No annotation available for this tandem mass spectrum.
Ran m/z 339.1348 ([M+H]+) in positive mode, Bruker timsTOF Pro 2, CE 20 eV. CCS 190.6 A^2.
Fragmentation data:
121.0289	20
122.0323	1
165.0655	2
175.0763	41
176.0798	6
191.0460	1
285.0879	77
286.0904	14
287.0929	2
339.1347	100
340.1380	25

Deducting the [M+H]+ adduct from the precursor gives 339.1348 - 1.0073 = 338.1275 Da.
Got 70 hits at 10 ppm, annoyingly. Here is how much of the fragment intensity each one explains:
C12H18N8O2S +0.5 ppm, 74%
C10H20FN6O4P +2.2 ppm, 79%
C19H18N2O4 +2.6 ppm, 78%
C9H16F2N8O4 +3.7 ppm, 77%
C13H19N6O3P +5.6 ppm, 75%
Result: C19H18N2O4 (+2.6 ppm, RDBE 12). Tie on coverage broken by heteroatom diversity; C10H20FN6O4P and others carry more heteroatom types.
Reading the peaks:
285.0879 C15H13N2O4+, loss of C4H6
175.0763 C11H11O2+, loss of C8H8N2O2
121.0289 C7H5O2+, loss of C12H14N2O2
Proposed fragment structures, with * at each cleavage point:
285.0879 *Oc1ccc(C(=O)Nc2ccc3c(c2)oc(=O)n3C)cc1
175.0763 *C(=O)c1ccc(OCC2CC2)cc1
121.0289 *Oc1ccc(C(*)=O)cc1
Structure: Cn1c(=O)oc2cc(NC(=O)c3ccc(OCC4CC4)cc3)ccc21 (C19H18N2O4).
